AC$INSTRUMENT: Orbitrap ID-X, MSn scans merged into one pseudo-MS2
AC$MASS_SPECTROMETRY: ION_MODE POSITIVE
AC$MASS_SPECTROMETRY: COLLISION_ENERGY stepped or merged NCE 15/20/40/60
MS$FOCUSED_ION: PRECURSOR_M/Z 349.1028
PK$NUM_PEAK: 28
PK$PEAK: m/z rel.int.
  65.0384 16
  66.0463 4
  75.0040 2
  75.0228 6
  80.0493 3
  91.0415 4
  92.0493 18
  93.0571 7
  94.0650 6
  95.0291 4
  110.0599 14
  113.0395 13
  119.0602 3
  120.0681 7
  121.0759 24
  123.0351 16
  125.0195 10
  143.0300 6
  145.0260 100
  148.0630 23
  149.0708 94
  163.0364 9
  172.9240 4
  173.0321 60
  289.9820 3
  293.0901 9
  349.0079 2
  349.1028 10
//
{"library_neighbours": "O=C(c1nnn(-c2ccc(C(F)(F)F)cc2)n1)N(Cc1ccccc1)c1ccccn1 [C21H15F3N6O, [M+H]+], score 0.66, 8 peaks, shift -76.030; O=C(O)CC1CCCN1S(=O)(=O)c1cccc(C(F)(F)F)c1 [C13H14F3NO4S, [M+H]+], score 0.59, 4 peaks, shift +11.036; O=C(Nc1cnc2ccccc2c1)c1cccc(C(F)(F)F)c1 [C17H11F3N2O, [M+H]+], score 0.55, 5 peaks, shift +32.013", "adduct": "[M+H]+", "neutral_mass": "348.0946", "formula": "C15H11F3N6O", "groups": "amide, benzene ring, pyridine, trifluoromethyl", "smiles": "Cc1cccc(NC(=O)c2nnn(-c3ccc(C(F)(F)F)cc3)n2)n1"}
